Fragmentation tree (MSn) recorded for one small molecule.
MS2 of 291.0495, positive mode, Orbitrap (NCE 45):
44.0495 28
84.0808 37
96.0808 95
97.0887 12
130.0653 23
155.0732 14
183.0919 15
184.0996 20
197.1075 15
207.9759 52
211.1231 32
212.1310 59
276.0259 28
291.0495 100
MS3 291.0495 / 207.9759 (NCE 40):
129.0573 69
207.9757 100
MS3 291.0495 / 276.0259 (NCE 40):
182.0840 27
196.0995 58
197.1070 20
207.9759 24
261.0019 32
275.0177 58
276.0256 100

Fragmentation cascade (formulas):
C14H16BrN2+, minus C5H9N gives C9H7BrN+
C14H16BrN2+, minus CH3 gives C13H13BrN2+
adduct: [M+H-H2O]+
formula: C14H17BrN2O
smiles: CN1CCCC1C(O)c1c[nH]c2ccc(Br)cc12
